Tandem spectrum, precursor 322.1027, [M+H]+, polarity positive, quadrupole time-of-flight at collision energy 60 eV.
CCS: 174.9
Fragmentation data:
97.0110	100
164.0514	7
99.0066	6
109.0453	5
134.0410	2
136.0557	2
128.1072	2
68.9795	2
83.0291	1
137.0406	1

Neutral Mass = 321.0947
Precursor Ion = C15H17FN3O2S+
Formula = C15H16FN3O2S
Smiles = Cc1c(F)cc(C(N)=O)cc1NCC(=O)NCc1cccs1
